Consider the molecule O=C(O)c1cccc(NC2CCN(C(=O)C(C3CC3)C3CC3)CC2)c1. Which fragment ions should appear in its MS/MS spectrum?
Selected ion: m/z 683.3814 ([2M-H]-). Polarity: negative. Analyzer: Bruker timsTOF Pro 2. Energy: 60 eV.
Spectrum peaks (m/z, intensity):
[92.051, 72] (C6H6N-);
[118.066, 98] (C8H8N-);
[121.066, 65] (C8H9O-);
[138.092, 257] (C8H12NO-);
[146.098, 44] (C10H12N-);
[175.124, 242] (C11H15N2-);
[297.197, 101] (C19H25N2O-);
[341.187, 1000] (C20H25N2O3-)
Collision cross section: 271.3
